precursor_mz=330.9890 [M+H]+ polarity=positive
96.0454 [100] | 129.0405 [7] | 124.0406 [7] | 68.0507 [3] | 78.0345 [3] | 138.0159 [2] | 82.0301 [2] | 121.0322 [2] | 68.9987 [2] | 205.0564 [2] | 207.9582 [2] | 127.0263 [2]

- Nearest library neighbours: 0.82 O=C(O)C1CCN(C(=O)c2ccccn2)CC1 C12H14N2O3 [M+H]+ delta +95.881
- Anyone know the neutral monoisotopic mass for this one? 329.9815
- Molecular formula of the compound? C12H9BrF2N2O2
- Can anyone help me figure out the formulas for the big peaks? 124.0406 C6H6NO2+, 68.0507 C4H6N+
- Top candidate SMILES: Fc1cc(Br)cc(F)c1NC(=O)Cc1cc(C)on1
- Instrument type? Bruker timsTOF Pro 2
- Energy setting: 60 eV
- CCS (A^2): 163.8
